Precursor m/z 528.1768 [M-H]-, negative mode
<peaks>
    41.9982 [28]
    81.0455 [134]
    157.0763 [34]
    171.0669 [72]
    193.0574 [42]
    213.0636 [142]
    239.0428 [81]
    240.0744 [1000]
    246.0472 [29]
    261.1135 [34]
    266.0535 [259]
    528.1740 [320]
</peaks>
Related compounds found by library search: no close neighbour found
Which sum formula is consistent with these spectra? C28H22F3N7O
What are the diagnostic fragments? 41.9982 = cyanate
Molecule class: Benzenoids > Benzene and substituted derivatives > Anilides
Name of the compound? Nilotinib
Putative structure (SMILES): Cc1cn(-c2cc(NC(=O)c3ccc(C)c(Nc4nccc(-c5cccnc5)n4)c3)cc(C(F)(F)F)c2)cn1
Instrument: Orbitrap ID-X, MSn scans merged into one pseudo-MS2
Which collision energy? stepped or merged NCE 20/40/60
